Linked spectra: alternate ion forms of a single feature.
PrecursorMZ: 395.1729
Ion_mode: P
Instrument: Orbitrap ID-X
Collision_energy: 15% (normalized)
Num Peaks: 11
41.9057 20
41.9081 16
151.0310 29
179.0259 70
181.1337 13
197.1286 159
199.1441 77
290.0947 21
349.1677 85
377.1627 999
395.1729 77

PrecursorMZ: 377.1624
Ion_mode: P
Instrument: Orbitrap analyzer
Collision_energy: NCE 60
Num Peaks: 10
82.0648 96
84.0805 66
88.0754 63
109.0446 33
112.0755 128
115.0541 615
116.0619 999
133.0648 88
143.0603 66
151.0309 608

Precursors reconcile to 394.1656 from 395.1729 as [M+H]+, 394.1657 from 377.1624 as [M+H-H2O]+.
Which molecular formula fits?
C20H27ClN2O4
Fragment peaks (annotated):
from the [M+H-H2O]+ precursor, 151.0309 C9H8Cl+, 116.0619 C9H8+, 115.0541 C9H7+, 112.0755 C6H10NO+, 82.0648 C5H8N+
Any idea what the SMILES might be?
c1ccc(Cl)cc1C(O)(CC)C(=O)N1CCC(C(=O)N2CCOCC2)CC1
